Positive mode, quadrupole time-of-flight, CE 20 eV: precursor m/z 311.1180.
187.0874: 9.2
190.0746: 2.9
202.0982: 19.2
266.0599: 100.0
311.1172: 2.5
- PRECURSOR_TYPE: [M+H]+
- Composition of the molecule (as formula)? C13H18N4O3S
- What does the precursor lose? C2H7N (dimethylamine or ethylamine) to 266.0599
- Rings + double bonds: 7
- Elucidated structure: C(NS(=O)(=O)N(C)C)c1nc(-c2ccc(OC)cc2)c[nH]1
